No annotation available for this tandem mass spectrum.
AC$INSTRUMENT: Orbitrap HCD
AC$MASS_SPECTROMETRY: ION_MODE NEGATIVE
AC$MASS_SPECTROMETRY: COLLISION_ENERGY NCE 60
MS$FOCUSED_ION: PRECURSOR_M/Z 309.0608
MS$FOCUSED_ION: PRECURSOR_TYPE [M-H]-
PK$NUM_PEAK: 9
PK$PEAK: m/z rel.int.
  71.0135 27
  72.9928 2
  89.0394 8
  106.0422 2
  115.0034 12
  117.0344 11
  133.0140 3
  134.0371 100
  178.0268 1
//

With [M-H]- as the ion type, we get M = 309.0608 + 1.0073 = 310.0681.
Within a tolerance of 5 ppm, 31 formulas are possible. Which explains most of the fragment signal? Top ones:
C9H15ClN4O6 +0.2 ppm, 92%
C7H17ClF2N4O3S +0.9 ppm, 95%
C15H15FO4S +1.8 ppm, 98%
C12H16F2O5S -1.9 ppm, 100%
C14H14O8 -2.6 ppm, 100%
Coverage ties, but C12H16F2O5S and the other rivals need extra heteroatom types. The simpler C14H14O8 is right (-2.6 ppm; RDBE 8).
Here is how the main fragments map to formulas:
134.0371 C8H6O2-, loss of C6H7O6
117.0344 C8H5O-, loss of C6H8O7
115.0034 C4H3O4-, loss of C10H10O4
89.0394 C7H5-, loss of C7H8O8
71.0135 C3H3O2-, loss of C11H10O6
Best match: feruloyl malate (C14H14O8), SMILES COc1cc(C=CC(=O)OC(CC(=O)O)C(=O)O)ccc1O
Molecule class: Phenylpropanoids and polyketides > Cinnamic acids and derivatives > Hydroxycinnamic acids and derivatives
